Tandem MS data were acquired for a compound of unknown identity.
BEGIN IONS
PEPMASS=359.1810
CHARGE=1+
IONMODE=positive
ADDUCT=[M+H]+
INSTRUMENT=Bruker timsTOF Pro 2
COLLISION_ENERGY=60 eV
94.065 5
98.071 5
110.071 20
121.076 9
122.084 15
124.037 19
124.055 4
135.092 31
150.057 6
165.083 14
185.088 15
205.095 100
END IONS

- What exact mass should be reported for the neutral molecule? 358.1729
- Elemental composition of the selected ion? C15H22F3N6O+
- Anyone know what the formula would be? C15H21F3N6O
- Degrees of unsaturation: 7
- Key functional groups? amide, pyrazole, trifluoromethyl
- SMILES: Cc1nc(CCNC(=O)C(C)c2c(C)nn(CC(F)(F)F)c2C)n[nH]1
